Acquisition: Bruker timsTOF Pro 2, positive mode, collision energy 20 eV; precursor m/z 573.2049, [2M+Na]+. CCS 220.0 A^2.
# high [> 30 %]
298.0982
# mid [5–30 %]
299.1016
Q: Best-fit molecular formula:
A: C11H15F2N3O3
